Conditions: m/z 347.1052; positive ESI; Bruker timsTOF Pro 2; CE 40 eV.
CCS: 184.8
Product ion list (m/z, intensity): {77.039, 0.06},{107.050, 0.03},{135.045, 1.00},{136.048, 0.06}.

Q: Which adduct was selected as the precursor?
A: [M+H]+
Q: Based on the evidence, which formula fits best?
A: C17H18N2O4S
Q: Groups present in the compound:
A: amide, methoxy, aniline nitrogen, sulfonamide, benzene ring
Q: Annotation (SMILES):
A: COc1ccc(C(=O)Nc2cccc3c2CCN3S(C)(=O)=O)cc1
